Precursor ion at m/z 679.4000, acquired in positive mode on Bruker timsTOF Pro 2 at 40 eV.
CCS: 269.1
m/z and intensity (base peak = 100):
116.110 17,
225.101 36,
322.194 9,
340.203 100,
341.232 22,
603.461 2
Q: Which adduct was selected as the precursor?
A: [2M+H]+
Q: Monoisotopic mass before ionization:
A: 339.1947
Q: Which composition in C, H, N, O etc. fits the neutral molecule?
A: C20H25N3O2
Q: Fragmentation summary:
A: 340.203 C20H26N3O2+; 322.194 C20H24N3O+; 225.101 C14H13N2O+
Q: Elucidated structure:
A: O=C(NC(C)c1ccc(-c2ccncc2)cc1)N(C)CC1(CO)CC1
